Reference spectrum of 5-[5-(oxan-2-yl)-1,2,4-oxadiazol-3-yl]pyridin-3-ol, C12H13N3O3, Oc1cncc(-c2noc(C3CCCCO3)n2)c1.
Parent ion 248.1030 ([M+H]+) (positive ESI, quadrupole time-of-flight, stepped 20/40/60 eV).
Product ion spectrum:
66.0339	2
85.0649	2
93.0447	7
94.0290	3
103.0294	5
121.0401	97
137.0349	10
164.0460	5
248.1036	100
